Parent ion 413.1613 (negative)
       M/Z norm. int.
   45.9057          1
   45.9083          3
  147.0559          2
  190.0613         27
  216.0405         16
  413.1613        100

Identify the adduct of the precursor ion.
[M-H]-
Possible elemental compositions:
C12H22F4N10S (0.0 ppm), C10H24F5N8O2P (+1.4 ppm), C24H22N4O3 (-1.5 ppm), C18H27ClN4O5 (+3.8 ppm); 72 CHNOPSFCl formulas within 5 ppm
Empirical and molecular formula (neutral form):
C24H22N4O3
Which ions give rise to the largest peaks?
216.0405 C10H6N3O3-, 190.0613 C9H8N3O2-
Moieties:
imide, urea, benzene ring
Top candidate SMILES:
Cc1ccc(-c2cccc(CNC(=O)Nc3cccc(N4C(=O)CNC4=O)c3)c2)cc1
Can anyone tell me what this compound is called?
1-[3-(2,5-dioxoimidazolidin-1-yl)phenyl]-3-({4'-methyl-[1,1'-biphenyl]-3-yl}methyl)urea
Instrument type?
Orbitrap ID-X
CE:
NCE 20
